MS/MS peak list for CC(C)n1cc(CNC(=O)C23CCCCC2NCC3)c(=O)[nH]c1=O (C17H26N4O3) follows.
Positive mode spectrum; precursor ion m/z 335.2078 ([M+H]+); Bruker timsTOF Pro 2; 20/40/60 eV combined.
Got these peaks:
30-100% at m/z 335.209 [C17H27N4O3+],124.113 [C8H14N+].
5-30% at m/z 125.035 [C5H5N2O2+],169.134 [C9H17N2O+],167.083 [C8H11N2O2+].
0-5% at m/z 82.030,95.087 [C7H11+],152.108 [C9H14NO+].
